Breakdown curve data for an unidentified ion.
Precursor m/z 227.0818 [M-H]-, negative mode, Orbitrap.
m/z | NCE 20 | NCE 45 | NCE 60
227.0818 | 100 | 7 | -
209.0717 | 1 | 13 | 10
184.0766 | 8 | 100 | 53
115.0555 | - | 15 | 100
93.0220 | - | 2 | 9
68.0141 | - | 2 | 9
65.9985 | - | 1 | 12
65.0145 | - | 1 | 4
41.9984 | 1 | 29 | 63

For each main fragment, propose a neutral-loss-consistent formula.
209.0717 C13H9N2O-, 184.0766 C12H10NO-, 41.9984 CNO-
Candidate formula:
C13H12N2O2
SMILES:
c1(Cc2cc(=O)c(C(N)=O)c[nH]2)ccccc1
Name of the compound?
Aspernigrin A
Source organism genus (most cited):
Aspergillus
